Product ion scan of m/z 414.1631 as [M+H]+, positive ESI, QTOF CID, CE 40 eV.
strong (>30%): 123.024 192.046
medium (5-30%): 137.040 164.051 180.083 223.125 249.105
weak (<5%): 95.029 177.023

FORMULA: C22H21F2N3O3
GROUPS: amide, methoxy, benzene ring, indole, aryl fluoride
NAME: 7-fluoro-2-[4-(3-fluorobenzoyl)-1,4-diazepane-1-carbonyl]-4-methoxy-1H-indole
SMILES: COc1ccc(F)c2[nH]c(C(=O)N3CCCN(C(=O)c4cccc(F)c4)CC3)cc12
